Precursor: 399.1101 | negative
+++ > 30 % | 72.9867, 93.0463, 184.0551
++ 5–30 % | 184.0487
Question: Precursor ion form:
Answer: [M-H]-
Question: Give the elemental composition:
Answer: C17H19F3N4O2S
Question: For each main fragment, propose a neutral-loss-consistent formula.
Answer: 184.0551 C7H10N3OS-
Question: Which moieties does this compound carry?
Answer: urea; benzene ring; trifluoromethyl
Question: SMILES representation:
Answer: CC(NC(=O)Nc1nnc(C2CCOCC2)s1)c1cccc(C(F)(F)F)c1
Question: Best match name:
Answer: 3-[5-(oxan-4-yl)-1,3,4-thiadiazol-2-yl]-1-{1-[3-(trifluoromethyl)phenyl]ethyl}urea
Question: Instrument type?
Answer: Bruker timsTOF Pro 2
Question: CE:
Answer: 60 eV
Question: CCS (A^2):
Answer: 210.8
